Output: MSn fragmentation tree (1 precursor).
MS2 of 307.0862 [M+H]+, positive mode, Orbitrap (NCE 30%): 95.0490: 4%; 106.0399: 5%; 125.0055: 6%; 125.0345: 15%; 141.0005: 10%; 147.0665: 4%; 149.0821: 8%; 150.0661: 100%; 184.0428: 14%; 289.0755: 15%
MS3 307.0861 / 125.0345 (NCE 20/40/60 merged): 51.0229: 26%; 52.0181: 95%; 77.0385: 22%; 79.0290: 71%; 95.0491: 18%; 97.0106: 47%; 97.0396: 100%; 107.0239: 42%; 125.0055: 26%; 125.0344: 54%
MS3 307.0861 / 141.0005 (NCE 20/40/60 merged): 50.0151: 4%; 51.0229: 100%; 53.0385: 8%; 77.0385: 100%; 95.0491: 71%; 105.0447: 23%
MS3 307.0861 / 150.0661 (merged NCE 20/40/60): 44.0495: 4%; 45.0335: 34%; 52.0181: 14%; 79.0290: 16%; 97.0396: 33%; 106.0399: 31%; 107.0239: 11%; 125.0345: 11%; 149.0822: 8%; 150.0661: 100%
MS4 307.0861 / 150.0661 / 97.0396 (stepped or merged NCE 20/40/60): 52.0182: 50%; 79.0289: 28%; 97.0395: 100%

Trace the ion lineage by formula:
C13H15N4O3S+, minus C7H10N4O gives C6H5O2S+
C13H15N4O3S+, minus C6H7NO2S gives C7H8N3O+, minus C3H3N gives C4H5N2O+
Suggest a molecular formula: C13H14N4O3S
Structure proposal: c1nccnc1C(=O)NCCNS(=O)(=O)c1ccccc1
Name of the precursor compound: N-{2-[(phenylsulfonyl)amino]ethyl}pyrazine-2-carboxamide
